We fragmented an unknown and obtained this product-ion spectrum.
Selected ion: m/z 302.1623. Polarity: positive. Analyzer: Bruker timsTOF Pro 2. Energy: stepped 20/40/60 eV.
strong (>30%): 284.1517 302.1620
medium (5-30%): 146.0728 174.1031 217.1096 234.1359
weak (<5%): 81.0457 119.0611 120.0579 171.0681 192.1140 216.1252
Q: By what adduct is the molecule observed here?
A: [M+H]+
Q: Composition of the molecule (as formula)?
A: C15H19N5O2
Q: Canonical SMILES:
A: C1(c2noc(C3CC3)n2)CCCN(c2cnc(CO)cn2)C1
